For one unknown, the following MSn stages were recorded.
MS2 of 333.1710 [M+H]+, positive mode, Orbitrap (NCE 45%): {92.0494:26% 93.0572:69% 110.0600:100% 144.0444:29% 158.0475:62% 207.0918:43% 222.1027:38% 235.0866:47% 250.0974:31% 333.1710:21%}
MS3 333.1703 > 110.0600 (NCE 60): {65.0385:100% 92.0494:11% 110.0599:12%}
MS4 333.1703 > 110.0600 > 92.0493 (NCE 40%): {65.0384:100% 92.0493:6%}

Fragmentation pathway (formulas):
C20H21N4O+ -(C14H13N3)-> C6H8NO+ -(H2O)-> C6H6N+
Formula: C20H20N4O
Smiles: CCCCc1nnc(-c2cc3ccccc3n2Cc2ccccn2)o1
